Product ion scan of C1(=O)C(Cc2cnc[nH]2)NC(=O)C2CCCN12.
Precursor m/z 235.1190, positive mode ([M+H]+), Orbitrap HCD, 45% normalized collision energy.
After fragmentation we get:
Dominant (over 30%)	70.0650 [C4H8N+] / 110.0712 [C5H8N3+]
Intermediate (5 to 30%)	82.0524 [C4H6N2+] / 83.0602 [C4H7N2+] / 162.1027 [C9H12N3+] / 235.1198 [C11H15N4O2+]
Minor (up to 5%)	81.0446 [C4H5N2+] / 93.0446 [C5H5N2+] / 95.0603 [C5H7N2+] / 121.0395 [C6H5N2O+] / 149.0710 [C8H9N2O+] / 154.0737 [C7H10N2O2+] / 217.1092 [C11H13N4O+]
